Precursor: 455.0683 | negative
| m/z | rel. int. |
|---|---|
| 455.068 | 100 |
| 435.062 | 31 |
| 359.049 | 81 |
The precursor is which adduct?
[M-H]-
Elemental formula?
C19H20BrF3N4O
Which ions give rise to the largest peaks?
435.062 C19H18BrF2N4O-
From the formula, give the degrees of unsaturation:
10
functional_groups:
amide, benzene ring, piperidine, pyrazole, trifluoromethyl, aryl bromide
Canonical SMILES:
O=C(c1cc2n(n1)C(C(F)(F)F)CC(c1ccc(Br)cc1)N2)N1CCCCC1
MS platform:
Orbitrap ID-X
CE:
NCE 20
